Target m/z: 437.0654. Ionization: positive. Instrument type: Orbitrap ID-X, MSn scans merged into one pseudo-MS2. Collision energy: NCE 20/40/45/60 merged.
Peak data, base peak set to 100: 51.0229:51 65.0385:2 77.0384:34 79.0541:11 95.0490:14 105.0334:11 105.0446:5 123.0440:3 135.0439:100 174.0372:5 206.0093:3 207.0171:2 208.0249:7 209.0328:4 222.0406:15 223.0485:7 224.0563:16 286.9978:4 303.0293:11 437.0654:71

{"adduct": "[M+H]+", "neutral_mass": "436.0585", "formula": "C19H20N2O4S3", "fragments": "224.0563 C11H14NS2+, 222.0406 C11H12NS2+, 135.0439 C8H7O2+, 95.0490 C6H7O+, 77.0384 C6H5+", "groups": "sulfonamide, benzene ring, thiophene, thiazole", "smiles": "CC(C)(C)c1csc(-c2csc(S(=O)(=O)NCc3ccc4c(c3)OCO4)c2)n1", "name": "N-[(2H-1,3-BENZODIOXOL-5-YL)METHYL]-4-(4-TERT-BUTYL-1,3-THIAZOL-2-YL)THIOPHENE-2-SULFONAMIDE"}
